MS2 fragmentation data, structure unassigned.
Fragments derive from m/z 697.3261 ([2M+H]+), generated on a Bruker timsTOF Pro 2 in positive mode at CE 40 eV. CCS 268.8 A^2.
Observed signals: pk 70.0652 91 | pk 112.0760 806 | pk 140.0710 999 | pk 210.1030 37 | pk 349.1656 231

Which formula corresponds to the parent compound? C20H20N4O2. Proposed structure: c1cc(-n2ncc3ccccc32)ccc1NC(=O)C1CCCN1C(C)=O.
